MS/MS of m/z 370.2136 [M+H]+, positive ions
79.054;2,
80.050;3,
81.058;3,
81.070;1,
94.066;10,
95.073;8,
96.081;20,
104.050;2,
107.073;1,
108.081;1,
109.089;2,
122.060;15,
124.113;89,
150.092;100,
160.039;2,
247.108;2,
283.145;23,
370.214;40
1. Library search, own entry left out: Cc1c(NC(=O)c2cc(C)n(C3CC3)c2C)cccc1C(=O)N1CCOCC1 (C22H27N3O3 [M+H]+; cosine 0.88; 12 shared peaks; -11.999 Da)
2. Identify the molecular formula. C21H27N3O3
3. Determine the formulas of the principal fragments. 283.145 C17H19N2O2+; 150.092 C9H12NO+; 124.113 C8H14N+
4. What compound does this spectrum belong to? 1-ethyl-2,5-dimethyl-N-[2-methyl-3-(morpholine-4-carbonyl)phenyl]-1H-pyrrole-3-carboxamide
5. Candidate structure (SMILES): CCn1c(C)cc(C(=O)Nc2cccc(C(=O)N3CCOCC3)c2C)c1C
6. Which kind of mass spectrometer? Bruker timsTOF Pro 2
7. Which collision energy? stepped 20/40/60 eV
8. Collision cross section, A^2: 200.5
